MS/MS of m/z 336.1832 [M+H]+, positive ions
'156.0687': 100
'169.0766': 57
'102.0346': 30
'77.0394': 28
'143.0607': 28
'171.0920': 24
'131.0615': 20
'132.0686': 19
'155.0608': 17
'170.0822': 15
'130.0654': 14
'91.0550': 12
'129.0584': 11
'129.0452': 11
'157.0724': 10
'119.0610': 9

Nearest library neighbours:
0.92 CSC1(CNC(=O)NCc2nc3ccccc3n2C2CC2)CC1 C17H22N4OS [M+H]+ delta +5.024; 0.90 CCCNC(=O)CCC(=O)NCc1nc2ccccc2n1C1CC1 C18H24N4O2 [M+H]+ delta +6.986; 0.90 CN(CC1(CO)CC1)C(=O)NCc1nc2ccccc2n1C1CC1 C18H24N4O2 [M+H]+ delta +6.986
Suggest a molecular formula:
C19H21N5O
Give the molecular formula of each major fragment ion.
171.0920 C11H11N2+, 169.0766 C11H9N2+, 156.0687 C10H8N2+, 143.0607 C9H7N2+, 132.0686 C8H8N2+, 131.0615 C8H7N2+, 102.0346 C7H4N+, 77.0394 C6H5+
Anything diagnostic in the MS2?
77.0394 = phenyl
SMILES:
C(NC(=O)CCC1(CCC#C)N=N1)c1nc2ccccc2n1C1CC1
Compound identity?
3-[3-(but-3-yn-1-yl)-3H-diazirin-3-yl]-N-[(1-cyclopropyl-1H-1,3-benzodiazol-2-yl)methyl]propanamide
Which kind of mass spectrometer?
Bruker timsTOF Pro 2
Which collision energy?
60 eV
